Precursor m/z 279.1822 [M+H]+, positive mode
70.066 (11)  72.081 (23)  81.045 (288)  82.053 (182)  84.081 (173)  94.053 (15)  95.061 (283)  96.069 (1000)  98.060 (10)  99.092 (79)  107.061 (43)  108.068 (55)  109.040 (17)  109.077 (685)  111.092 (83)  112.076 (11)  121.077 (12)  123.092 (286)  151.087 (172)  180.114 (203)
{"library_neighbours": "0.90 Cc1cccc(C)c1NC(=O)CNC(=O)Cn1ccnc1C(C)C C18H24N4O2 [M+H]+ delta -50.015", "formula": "C14H22N4O2", "smiles": "CCCc1nccn1CC(=O)NCC(=O)N1CCCC1", "instrument": "Bruker timsTOF Pro 2", "collision_energy": "60 eV", "ccs": "168.9"}
